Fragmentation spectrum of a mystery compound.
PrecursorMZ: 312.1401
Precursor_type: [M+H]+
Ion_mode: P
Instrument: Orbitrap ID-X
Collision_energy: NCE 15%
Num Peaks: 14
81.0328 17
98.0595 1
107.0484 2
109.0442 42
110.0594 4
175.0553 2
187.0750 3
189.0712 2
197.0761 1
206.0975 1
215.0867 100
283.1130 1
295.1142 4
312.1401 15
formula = C19H18FNO2
smiles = Fc1ccc(COc2ccccc2CNCc2ccco2)cc1
name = N-{2-[(4-fluorobenzyl)oxy]benzyl}-N-(2-furylmethyl)amine
